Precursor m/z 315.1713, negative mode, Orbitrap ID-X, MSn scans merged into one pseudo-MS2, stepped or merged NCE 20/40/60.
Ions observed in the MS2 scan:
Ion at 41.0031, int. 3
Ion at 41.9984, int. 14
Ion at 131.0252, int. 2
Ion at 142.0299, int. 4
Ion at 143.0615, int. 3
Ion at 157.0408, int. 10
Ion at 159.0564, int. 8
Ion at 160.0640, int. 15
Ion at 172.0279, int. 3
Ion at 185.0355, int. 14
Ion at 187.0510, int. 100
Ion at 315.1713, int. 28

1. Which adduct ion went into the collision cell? [M-H]-
2. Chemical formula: C18H24N2O3
3. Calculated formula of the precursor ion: C18H23N2O3-
4. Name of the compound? N-[1-(2-METHOXYETHYL)-2-OXO-1,2,3,4-TETRAHYDROQUINOLIN-6-YL]CYCLOPENTANECARBOXAMIDE
5. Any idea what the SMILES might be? COCCN1C(=O)CCc2cc(NC(=O)C3CCCC3)ccc21
